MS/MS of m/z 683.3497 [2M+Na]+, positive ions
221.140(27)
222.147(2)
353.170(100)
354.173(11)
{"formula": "C16H22N6O2", "precursor_ion": "C32H44N12NaO4+", "rdbe": "9", "smiles": "COC1CC(c2nc(C3CC3)n[nH]2)N(Cc2noc(C3CC3)n2)C1", "instrument": "Bruker timsTOF Pro 2", "collision_energy": "40 eV", "ccs": "255.7"}
